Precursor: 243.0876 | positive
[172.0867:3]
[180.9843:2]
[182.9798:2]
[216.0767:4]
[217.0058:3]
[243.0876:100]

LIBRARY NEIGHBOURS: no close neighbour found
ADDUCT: [M+H]+
NEUTRAL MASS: 242.0804
CANDIDATE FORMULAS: C12H10N4O2 (-0.2 ppm), C9H14ClF3N2 (+2.3 ppm), C6H16Cl2N6 (-4.2 ppm), C9H11FN4O3 (-4.9 ppm); 9 CHNOPSFCl formulas within 5 ppm
FORMULA: C12H10N4O2
SMILES: Cc1cc2nc3c(=O)[nH]c(=O)nc-3[nH]c2cc1C
NAME: isolumichrome
INSTRUMENT: Orbitrap ID-X
COLLISION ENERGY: NCE 20%
